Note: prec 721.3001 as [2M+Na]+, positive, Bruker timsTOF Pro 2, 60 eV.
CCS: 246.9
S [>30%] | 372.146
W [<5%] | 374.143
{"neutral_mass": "349.1557", "formula": "C18H24ClN3O2", "precursor_ion": "C36H48Cl2N6NaO4+"}
